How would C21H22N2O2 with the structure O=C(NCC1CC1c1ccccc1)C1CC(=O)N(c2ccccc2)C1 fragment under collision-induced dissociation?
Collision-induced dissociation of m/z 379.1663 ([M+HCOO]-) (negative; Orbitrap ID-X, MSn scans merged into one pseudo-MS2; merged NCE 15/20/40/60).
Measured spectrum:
41.998 : 10%
44.998 : 49%
70.030 : 7%
82.030 : 12%
91.055 : 13%
98.025 : 14%
200.108 : 17%
228.103 : 100%
